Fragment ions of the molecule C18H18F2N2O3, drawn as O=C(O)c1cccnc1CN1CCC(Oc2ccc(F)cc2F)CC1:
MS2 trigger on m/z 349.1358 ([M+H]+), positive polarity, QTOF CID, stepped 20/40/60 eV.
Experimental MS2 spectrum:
W (up to 5%) | 80.049 / 82.065 / 92.049 / 127.036 / 165.066 / 175.124
M (5 to 30%) | 84.081 / 93.057 / 96.081 / 97.088 / 108.045 / 136.040 / 163.051 / 219.113 / 226.104
S (over 30%) | 349.136
Collision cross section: 180.1
